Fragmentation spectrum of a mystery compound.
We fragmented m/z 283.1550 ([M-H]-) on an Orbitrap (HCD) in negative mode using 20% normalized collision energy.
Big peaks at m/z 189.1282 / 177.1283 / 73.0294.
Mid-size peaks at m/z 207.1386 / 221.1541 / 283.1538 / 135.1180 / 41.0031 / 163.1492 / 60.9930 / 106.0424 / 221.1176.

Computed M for [M-H]-: 283.1550 + 1.0073 = 284.1623
We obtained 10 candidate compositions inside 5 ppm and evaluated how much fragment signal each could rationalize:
C15H24O5 -0.3 ppm, 100%
C10H25ClN4O3 +2.7 ppm, 90%
C9H25N4O4P +3.3 ppm, 100%
C16H25FOS +4.4 ppm, 68%
Tied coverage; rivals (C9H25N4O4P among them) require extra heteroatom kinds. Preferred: C15H24O5, -0.3 ppm, RDBE 4.
Assign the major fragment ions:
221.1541 C14H21O2-, loss of CH2O3
207.1386 C13H19O2-, loss of C2H4O3
189.1282 C13H17O-, loss of C2H6O4
177.1283 C12H17O-, loss of C3H6O4
163.1492 C12H19-, loss of C3H4O5
135.1180 C10H15-, loss of C5H8O5
106.0424 C7H6O-, loss of C8H17O4
73.0294 C3H5O2-, loss of C12H18O3
41.0031 C2HO-, loss of C13H22O4
Proposed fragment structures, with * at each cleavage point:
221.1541 *CC(*)C(C=CC=CCCC)CCC(=O)OC
177.1283 *CCC(C=CC=CCCC)C(*)CO
135.1180 *CCC(*)C=CC=CCCC
73.0294 *CC(=O)OC
The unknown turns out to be (4E,6E)-2-(hydroxymethyl)-3-(3-methoxy-3-oxopropyl)deca-4,6-dienoic acid; its formula is C15H24O5 and its SMILES is CCCC=CC=CC(CCC(=O)OC)C(CO)C(=O)O.
Molecule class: Lipids and lipid-like molecules > Fatty Acyls > Fatty acids and conjugates
